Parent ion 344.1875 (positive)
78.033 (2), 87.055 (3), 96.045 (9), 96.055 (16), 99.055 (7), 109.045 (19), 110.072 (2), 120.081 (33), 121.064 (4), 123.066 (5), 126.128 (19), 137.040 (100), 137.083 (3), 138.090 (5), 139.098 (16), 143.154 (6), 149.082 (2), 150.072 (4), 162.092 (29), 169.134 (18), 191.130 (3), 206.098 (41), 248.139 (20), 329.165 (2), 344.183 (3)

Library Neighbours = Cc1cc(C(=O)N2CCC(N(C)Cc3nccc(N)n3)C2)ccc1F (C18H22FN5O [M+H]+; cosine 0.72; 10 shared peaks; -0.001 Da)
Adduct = [M+H]+
Neutral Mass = 343.1808
Formula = C18H22FN5O
Diagnostic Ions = 109.045 = fluorobenzyl
Smiles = Cc1ccc(F)cc1C(=O)N1CCC(N(C)Cc2nccc(N)n2)C1
Instrument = Bruker timsTOF Pro 2
Collision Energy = 40 eV
Ccs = 179.2
